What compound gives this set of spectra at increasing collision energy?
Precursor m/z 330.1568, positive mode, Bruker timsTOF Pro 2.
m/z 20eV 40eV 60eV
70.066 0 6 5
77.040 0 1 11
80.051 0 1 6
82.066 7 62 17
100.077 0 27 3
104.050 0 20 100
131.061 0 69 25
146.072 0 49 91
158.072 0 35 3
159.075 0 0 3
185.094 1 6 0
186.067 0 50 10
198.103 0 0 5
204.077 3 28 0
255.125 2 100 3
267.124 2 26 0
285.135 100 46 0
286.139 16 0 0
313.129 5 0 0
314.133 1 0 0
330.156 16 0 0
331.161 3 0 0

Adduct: [M+H]+
Fragments: 285.135 C15H17N4O2+; 255.125 C14H15N4O+; 186.067 C10H8N3O+; 158.072 C9H8N3+; 146.072 C8H8N3+; 100.077 C5H10NO+; 82.066 C5H8N+; 77.040 C6H5+
Formula: C16H19N5O3
Smiles: NC(=O)C1(NC(=O)Cn2cnc(-c3ccccc3)n2)CCOCC1
